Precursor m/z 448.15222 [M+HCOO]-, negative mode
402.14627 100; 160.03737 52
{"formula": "C18H24F3N3O2S", "fragments": "402.14627 C18H23F3N3O2S-; 160.03737 C7H5F3N-", "groups": "tertiary amine; urea; thioether; benzene ring; trifluoromethyl", "smiles": "O=C(NCC1(N2CCSCC2)CCOCC1)Nc1cccc(C(F)(F)F)c1", "instrument": "Orbitrap ID-X", "collision_energy": "20% (normalized)"}
